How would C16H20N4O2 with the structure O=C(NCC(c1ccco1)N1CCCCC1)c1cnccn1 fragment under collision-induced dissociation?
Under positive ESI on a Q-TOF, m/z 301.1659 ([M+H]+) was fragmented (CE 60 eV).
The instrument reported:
peak_mz      Int.         assignment
79.0288      100          C4H3N2+
86.0960      26           C5H12N+
80.0490      20           C5H6N+
109.0524     18
198.0663     17           C11H8N3O+
81.0333      17           C5H5O+
171.0545     6
Ion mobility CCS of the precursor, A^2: 168.8
